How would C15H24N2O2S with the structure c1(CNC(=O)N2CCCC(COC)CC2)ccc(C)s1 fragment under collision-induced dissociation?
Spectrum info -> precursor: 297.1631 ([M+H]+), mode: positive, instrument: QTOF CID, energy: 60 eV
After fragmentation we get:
# Dominant (>30%)
111.027 [C6H7S+]
# Intermediate (5-30%)
67.055 [C5H7+], 70.066 [C4H8N+], 77.039 [C6H5+], 78.047 [C6H6+], 95.086 [C7H11+], 96.081 [C6H10N+], 110.097 [C7H12N+]
